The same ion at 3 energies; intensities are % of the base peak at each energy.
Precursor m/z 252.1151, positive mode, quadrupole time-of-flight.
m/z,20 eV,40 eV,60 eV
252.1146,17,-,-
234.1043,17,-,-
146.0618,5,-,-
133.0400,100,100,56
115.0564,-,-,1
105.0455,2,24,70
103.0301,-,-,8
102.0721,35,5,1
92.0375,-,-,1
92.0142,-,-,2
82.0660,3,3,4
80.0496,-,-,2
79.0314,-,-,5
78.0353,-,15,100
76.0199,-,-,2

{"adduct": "[M+H]+", "fragments": "234.1043 C12H13FN3O+, 133.0400 C7H5N2O+, 102.0721 C5H9FN+", "formula": "C12H14FN3O2", "smiles": "FC1CC(CO)N(C(=O)c2cc(C#N)cn2C)C1", "name": "5-[(2S,4S)-4-fluoro-2-(hydroxymethyl)pyrrolidine-1-carbonyl]-1-methyl-1H-pyrrole-3-carbonitrile"}
